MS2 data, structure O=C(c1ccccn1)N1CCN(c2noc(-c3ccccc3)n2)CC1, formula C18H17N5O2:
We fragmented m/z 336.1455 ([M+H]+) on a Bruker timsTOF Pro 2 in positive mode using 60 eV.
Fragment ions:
intense, over 30%: 78.034. moderate, 5 to 30%: 77.039 105.034 105.045. faint, up to 5%: 83.061 84.069 106.029.
CCS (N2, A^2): 175.2
